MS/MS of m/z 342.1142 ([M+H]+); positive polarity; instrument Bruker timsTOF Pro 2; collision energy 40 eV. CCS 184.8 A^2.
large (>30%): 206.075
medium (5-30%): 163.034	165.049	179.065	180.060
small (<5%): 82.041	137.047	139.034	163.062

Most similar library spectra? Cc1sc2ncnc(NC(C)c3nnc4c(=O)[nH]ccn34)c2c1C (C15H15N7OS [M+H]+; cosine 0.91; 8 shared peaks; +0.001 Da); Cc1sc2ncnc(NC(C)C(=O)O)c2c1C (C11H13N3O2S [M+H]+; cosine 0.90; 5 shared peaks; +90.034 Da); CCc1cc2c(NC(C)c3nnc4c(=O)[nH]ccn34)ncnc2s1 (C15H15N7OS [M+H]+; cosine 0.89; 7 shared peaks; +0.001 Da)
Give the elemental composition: C15H15N7OS
Assign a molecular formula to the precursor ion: C15H16N7OS+
Write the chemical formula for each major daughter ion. 206.075 C10H12N3S+, 180.060 C8H10N3S+, 165.049 C8H9N2S+
Proposed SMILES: Cc1nc(NC(C)c2nnc3c(=O)[nH]ccn23)c2c(C)csc2n1
